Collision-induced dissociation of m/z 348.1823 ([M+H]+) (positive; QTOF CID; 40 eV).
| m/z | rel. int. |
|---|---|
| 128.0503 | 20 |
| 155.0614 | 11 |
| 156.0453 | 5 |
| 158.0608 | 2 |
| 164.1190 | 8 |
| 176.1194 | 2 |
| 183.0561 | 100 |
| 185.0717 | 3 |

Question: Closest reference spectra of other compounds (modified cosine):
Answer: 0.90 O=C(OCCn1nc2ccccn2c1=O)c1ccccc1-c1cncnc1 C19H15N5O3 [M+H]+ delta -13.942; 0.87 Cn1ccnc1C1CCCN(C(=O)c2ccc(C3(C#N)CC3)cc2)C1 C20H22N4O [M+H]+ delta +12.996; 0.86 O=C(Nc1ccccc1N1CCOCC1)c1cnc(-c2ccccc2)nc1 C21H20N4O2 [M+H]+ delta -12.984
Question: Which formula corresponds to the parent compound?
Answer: C20H21N5O
Question: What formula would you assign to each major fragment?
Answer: 183.0561 C11H7N2O+; 164.1190 C9H14N3+; 155.0614 C10H7N2+
Question: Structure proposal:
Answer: Cc1cc(C2CCCN(C(=O)c3cncnc3-c3ccccc3)C2)[nH]n1
